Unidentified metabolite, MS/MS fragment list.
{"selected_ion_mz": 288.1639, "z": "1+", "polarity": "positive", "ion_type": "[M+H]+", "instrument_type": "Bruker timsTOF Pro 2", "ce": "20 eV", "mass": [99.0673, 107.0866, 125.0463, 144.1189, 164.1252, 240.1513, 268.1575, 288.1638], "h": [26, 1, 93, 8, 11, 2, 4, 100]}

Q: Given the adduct [M+H]+, what is the neutral mass? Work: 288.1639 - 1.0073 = 287.1566 Da.
10 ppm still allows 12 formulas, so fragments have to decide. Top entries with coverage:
C9H20F3N5O2 -1.0 ppm, 14%
C12H19F2N5O +3.0 ppm, 100%
C12H22FN5S -4.8 ppm, 23%
C15H18FN5 +7.0 ppm, 28%
C11H21N5O4 -9.5 ppm, 81%
Peak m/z 144.1189 is consistent with C8H15FN+, a subformula of C12H19F2N5O but not of C11H21N5O4.
Given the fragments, C12H19F2N5O is the most plausible formula (+3.0 ppm; RDBE 5).
Formulas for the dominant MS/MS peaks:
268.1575 C12H19FN5O+, loss of hydrogen fluoride (FH)
164.1252 C8H16F2N+, loss of C4H4N4O
144.1189 C8H15FN+, loss of C4H5FN4O
125.0463 C4H5N4O+, loss of C8H15F2N
99.0673 C3H7N4+, loss of C9H13F2NO
For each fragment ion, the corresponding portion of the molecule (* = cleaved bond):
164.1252 *NCCC1CCC(F)(F)CC1
125.0463 *C(=O)Nc1cnnn1C
99.0673 *Nc1cnnn1C
Best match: Cn1nncc1NC(=O)NCCC1CCC(F)(F)CC1 [C12H19F2N5O]
